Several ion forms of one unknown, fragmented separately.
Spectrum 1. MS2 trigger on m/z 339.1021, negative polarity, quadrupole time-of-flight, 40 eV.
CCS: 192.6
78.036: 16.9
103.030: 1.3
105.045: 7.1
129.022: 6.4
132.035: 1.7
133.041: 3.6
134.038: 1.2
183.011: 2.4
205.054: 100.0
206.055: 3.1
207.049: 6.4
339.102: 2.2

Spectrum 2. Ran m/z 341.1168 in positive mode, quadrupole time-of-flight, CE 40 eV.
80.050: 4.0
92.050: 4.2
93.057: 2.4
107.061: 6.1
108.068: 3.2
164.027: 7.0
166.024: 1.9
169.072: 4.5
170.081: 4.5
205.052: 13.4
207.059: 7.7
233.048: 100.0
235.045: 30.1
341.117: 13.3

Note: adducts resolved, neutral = 340.1094 from 339.1021 as [M-H]-; 340.1095 from 341.1168 as [M+H]+.
Formula: C18H17ClN4O
Fragments: from the [M+H]+ precursor, 233.048 C12H10ClN2O+; 205.052 C11H10ClN2+; 107.061 C6H7N2+; 92.050 C6H6N+; 80.050 C5H6N+
Name: 4-(4-chloro-3,5-dimethyl-1H-pyrazol-1-yl)-N-[(pyridin-4-yl)methyl]benzamide
Smiles: Cc1nn(-c2ccc(C(=O)NCc3ccncc3)cc2)c(C)c1Cl
